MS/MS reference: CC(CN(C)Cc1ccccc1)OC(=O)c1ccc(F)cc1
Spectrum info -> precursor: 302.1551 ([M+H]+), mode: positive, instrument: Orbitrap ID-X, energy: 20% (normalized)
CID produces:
|m/z|RA|Ion|
|:---|:---|:---|
|44.049|2|C2H6N+|
|72.081|7|C4H10N+|
|91.054|37|C7H7+|
|119.085|9|C9H11+|
|123.024|10|C7H4FO+|
|162.128|100|C11H16N+|
|181.066|55|C10H10FO2+|
|302.155|60|C18H21FNO2+|
